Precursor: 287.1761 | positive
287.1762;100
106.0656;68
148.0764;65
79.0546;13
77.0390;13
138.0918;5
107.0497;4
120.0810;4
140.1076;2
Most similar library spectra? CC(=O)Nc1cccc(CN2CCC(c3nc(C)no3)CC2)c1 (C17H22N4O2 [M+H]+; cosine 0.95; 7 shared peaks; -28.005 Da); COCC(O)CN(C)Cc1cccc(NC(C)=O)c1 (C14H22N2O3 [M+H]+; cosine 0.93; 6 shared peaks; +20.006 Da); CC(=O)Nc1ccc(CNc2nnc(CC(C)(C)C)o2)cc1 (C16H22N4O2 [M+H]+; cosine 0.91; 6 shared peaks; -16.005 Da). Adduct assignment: [M+H]+. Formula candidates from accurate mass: C12H25F3N2S (-0.8 ppm), C17H22N2O2 (+2.4 ppm), C16H27ClO2 (-4.0 ppm); 16 CHNOPSFCl formulas within 10 ppm. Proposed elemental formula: C17H22N2O2. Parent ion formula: C17H23N2O2+. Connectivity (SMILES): O1C2CCC1C1CN(Cc3cccc(NC(C)=O)c3)CC21. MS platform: Bruker timsTOF Pro 2. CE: 20/40/60 eV combined. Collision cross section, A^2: 167.8.
